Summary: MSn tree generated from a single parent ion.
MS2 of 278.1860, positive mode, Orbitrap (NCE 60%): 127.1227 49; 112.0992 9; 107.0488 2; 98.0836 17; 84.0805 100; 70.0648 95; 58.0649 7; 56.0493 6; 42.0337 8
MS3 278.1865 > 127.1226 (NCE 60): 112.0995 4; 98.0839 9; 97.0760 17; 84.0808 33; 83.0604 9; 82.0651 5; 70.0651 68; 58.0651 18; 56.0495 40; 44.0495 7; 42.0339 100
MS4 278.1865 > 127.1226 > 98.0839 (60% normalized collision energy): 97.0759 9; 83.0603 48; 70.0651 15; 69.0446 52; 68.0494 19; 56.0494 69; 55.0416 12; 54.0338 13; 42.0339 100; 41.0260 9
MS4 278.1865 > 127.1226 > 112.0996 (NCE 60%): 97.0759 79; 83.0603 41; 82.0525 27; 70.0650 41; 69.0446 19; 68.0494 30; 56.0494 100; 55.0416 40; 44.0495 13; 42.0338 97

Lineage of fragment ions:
C15H24N3O2+ -(C8H9NO2)-> C7H15N2+ -(C2H5)-> C5H10N2+
C15H24N3O2+ -(C8H9NO2)-> C7H15N2+ -(CH3)-> C6H12N2+
1. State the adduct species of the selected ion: [M+H]+
2. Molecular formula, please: C15H23N3O2
3. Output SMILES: CC(C(=O)NCc1cccc(O)c1)N1CCN(C)CC1
